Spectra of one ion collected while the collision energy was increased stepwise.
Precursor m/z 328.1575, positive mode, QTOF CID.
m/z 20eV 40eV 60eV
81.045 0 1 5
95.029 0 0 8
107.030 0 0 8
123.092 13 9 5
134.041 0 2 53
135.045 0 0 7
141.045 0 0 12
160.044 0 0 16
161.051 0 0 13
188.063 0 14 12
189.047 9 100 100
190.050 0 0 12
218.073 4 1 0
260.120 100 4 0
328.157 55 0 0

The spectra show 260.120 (C14H15FN3O+) as the strongest signal at low energy, with 189.047 (C10H6FN2O+) taking its place at high energy.
Ion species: [M+H]+
What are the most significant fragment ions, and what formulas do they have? 260.120 C14H15FN3O+, 189.047 C10H6FN2O+, 188.063 C10H7FN3+, 161.051 C9H6FN2+, 160.044 C9H5FN2+
Assigned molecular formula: C17H18FN5O
Compound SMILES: CC(CNC(=O)c1ccn(-c2ccc(F)cc2)n1)Cn1cccn1
